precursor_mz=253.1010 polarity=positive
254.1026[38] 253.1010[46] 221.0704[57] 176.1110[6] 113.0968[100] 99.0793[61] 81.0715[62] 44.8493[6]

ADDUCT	[M+H-CH3OH]+
NEUTRAL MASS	284.1195
FORMULA	C13H20N2O3S
FRAGMENTS	113.0968 C7H13O+; 99.0793 C6H11O+; 81.0715 C6H9+
SMILES	COCc1ncsc1C(=O)NC1CCCCC1OC
NAME	N-(2-methoxycyclohexyl)-4-(methoxymethyl)-1,3-thiazole-5-carboxamide
INSTRUMENT	Bruker timsTOF Pro 2
COLLISION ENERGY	20 eV
CCS	150.0
